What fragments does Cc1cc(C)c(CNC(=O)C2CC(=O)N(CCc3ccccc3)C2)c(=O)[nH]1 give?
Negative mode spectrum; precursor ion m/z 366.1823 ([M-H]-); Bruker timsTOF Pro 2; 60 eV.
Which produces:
70.031 ; intensité 7 [C3H4NO-]
98.025 ; intensité 100 [C4H4NO2-]
109.041 ; intensité 5 [C5H5N2O-]
122.060 ; intensité 10 [C7H8NO-]
127.051 ; intensité 43 [C5H7N2O2-]
134.061 ; intensité 5 [C8H8NO-]
151.089 ; intensité 2 [C8H11N2O-]
